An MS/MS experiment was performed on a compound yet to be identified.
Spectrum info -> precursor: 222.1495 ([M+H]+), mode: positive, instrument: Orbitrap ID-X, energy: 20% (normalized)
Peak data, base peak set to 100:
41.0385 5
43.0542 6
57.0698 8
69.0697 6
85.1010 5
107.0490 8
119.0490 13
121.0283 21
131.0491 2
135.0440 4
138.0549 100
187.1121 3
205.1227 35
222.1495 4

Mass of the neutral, [M+H]+ basis: 222.1495 - 1.0073 = 221.1422 Da
Mass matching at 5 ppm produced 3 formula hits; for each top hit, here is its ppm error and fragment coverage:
C6H19N7S -0.2 ppm, 30%
C10H20FNO3 -2.3 ppm, 13%
C13H19NO2 +2.9 ppm, 98%
C13H19NO2 explains m/z 119.0490 as C8H7O+, a fragment for which C6H19N7S has no subformula.
The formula C13H19NO2 best accounts for the observed fragments, at +2.9 ppm and RDBE 5.
Product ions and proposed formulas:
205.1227 C13H17O2+, loss of ammonia (H3N)
138.0549 C7H8NO2+, loss of C6H12
121.0283 C7H5O2+, loss of C6H15N
119.0490 C8H7O+, loss of C5H13NO
107.0490 C7H7O+, loss of C6H13NO
We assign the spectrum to exalamide, formula C13H19NO2, SMILES CCCCCCOc1ccccc1C(N)=O.
Is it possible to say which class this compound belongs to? Phenol ethers
